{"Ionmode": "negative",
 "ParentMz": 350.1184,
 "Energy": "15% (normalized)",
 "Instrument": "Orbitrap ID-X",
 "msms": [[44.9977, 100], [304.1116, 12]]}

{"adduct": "[M+HCOO]-", "formula": "C15H19N3O2S", "rdbe": "8", "smiles": "c1cccc2sc(N3CC(C(=O)NCCCOC)C3)nc12"}
